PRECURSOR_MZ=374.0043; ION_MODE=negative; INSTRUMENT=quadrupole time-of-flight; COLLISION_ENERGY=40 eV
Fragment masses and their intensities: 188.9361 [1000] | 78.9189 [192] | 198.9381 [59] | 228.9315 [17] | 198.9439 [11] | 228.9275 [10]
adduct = [M-H]-
neutral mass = 375.0118
precursor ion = C14H14BrFNO5-
fragments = 188.9361 C6H3BrFO-, 78.9189 Br-
diagnostic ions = 78.9189 = bromide
formula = C14H15BrFNO5
rdbe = 7
groups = carboxylic acid; amide; benzene ring; morpholine; aryl fluoride; aryl bromide
smiles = O=C(O)CC1CN(C(=O)COc2ccc(Br)cc2F)CCO1
name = 2-{4-[2-(4-bromo-2-fluorophenoxy)acetyl]morpholin-2-yl}acetic acid
